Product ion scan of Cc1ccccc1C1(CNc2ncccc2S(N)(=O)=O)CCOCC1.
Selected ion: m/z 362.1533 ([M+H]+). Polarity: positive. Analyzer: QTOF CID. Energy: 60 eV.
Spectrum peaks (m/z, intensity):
77.0389  11 | 93.0452  18 | 105.0706  100 | 115.0552  14 | 117.0705  10 | 127.0554  13 | 128.0628  63 | 129.0702  25 | 130.0780  14 | 141.0707  22 | 142.0780  16 | 143.0864  23
CCS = 180.0
